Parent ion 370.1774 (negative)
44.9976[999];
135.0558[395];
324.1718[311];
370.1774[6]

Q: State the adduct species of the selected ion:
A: [M+HCOO]-
Q: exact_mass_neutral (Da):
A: 325.1790
Q: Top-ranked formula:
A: C19H23N3O2
Q: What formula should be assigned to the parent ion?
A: C20H24N3O4-
Q: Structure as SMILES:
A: O=C(NCCn1cnc(C2CC2)cc1=O)C(CC)c1ccccc1
Q: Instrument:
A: Orbitrap ID-X
Q: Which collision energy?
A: stepped or merged NCE 15/20/60
